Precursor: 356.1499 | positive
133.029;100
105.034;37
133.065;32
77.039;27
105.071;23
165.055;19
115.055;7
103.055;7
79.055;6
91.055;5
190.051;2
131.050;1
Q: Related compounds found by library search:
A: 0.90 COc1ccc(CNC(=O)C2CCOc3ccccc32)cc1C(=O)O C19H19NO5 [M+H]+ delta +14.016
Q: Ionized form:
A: [M+H]+
Q: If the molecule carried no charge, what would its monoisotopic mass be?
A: 355.1420
Q: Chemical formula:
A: C20H21NO5
Q: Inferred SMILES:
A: COc1ccc(CNC(=O)CC2OCCc3ccccc32)cc1C(=O)O
Q: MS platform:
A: Bruker timsTOF Pro 2
Q: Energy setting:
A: 60 eV
Q: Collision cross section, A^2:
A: 178.0
